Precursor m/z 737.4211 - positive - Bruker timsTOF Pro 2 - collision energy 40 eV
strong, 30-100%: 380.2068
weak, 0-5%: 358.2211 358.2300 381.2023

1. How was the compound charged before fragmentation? [2M+Na]+
2. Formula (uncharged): C19H27N5O2
